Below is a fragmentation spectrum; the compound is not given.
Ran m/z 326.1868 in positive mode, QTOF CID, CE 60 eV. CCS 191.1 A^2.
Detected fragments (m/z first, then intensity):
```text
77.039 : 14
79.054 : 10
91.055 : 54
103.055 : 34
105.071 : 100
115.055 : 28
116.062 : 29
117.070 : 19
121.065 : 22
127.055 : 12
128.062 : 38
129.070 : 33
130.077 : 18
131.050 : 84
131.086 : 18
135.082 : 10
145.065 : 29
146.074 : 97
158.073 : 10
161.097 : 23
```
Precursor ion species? [M+H]+. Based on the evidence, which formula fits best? C19H23N3O2. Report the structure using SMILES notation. COc1cc(C2(C(=O)Nc3cnn(CC4CC4)c3)CC2)ccc1C.
